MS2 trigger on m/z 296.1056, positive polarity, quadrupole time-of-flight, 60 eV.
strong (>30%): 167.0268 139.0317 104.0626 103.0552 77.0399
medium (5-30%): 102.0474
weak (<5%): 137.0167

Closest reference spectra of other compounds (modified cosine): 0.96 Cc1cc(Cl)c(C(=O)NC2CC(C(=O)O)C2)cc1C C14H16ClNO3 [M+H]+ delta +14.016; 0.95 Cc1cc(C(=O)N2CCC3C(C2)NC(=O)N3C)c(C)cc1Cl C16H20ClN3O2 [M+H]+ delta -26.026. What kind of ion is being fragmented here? [M+H]+. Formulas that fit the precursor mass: C16H13F4N (-0.3 ppm), C14H10FN7 (+0.5 ppm), C11H19F2N3S2 (-1.8 ppm), C15H18ClNO3 (+2.7 ppm); 36 CHNOPSFCl formulas within 10 ppm. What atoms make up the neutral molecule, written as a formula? C15H18ClNO3. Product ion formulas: 139.0317 C8H8Cl+, 103.0552 C8H7+, 77.0399 C6H5+. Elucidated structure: Cc1ccc(C(=O)NC2(CC(=O)O)CCC2)c(Cl)c1C.
